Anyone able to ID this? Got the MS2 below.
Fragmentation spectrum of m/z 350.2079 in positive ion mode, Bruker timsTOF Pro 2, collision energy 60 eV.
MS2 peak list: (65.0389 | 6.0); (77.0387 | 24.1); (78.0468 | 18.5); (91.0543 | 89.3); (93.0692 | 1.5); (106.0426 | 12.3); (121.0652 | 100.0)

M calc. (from [M+H]+): 350.2079 - 1.0073 = 349.2006 Da
Formula: C18H27N3O4, +1.3 ppm, RDBE 7 (one of 28 candidates at 10 ppm).
Interpretation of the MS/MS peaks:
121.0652 C8H9O+, loss of C10H19N3O3
91.0543 C7H7+, loss of C11H21N3O4; benzyl/tropylium
78.0468 C6H6+, loss of C12H22N3O4
77.0387 C6H5+, loss of C12H23N3O4; phenyl
65.0389 C5H5+, loss of C13H23N3O4
Suggested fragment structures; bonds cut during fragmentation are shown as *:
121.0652 *Cc1cccc(OC)c1
91.0543 *Cc1cccc(*)c1
78.0468 *c1cccc(*)c1
77.0387 *c1cccc(*)c1
Formula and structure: C18H27N3O4; CCNC(=O)N1CCN(C(=O)C(C)OCc2cccc(OC)c2)CC1
